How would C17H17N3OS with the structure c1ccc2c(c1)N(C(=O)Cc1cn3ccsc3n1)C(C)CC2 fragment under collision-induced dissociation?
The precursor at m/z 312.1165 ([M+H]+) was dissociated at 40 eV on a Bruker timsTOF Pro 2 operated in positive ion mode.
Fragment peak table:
30-100%: 137.0172. 5-30%: 174.0919	165.0122	111.0012	106.0652. 0-5%: 148.1127	146.0969.
CCS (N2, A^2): 175.0
